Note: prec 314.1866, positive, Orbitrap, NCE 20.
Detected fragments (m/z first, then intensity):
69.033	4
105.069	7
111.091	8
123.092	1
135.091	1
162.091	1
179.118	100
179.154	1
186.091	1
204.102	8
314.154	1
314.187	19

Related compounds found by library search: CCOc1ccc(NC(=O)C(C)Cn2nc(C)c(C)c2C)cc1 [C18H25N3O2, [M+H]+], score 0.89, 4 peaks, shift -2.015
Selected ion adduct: [M+H]+
Which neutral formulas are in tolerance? C9H25FN7O2P (+0.6 ppm), C18H23N3O2 (+0.9 ppm), C11H23N9S (-1.2 ppm); 14 CHNOPSFCl formulas within 5 ppm
Which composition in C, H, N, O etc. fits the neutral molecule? C18H23N3O2
Chemical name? N-(4-acetylphenyl)-2-methyl-3-(3,4,5-trimethyl-1H-pyrazol-1-yl)propanamide
What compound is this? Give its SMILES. CC(=O)c1ccc(NC(=O)C(C)Cn2nc(C)c(C)c2C)cc1
